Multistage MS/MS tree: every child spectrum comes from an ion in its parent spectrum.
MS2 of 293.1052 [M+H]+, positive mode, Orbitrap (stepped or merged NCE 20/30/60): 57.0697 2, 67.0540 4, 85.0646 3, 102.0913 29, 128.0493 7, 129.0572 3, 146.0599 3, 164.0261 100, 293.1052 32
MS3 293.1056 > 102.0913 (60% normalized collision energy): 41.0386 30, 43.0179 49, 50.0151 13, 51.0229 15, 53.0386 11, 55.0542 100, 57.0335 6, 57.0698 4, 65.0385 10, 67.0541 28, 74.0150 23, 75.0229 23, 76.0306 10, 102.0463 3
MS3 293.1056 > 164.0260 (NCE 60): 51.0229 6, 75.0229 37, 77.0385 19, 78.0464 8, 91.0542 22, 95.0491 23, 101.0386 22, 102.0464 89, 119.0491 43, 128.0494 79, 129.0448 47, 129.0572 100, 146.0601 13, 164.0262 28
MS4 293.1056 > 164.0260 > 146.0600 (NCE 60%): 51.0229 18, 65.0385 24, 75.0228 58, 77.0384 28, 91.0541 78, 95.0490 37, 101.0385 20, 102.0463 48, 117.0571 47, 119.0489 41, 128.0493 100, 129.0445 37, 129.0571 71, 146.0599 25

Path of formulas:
C15H18ClN2O2+ -(C10H6ClNO)-> C5H12NO+
C15H18ClN2O2+ -(C6H11NO2)-> C9H7ClN+
{"formula": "C15H17ClN2O2", "smiles": "O=C(Cc1c[nH]c2cc(Cl)ccc12)NCC1CCOC1"}
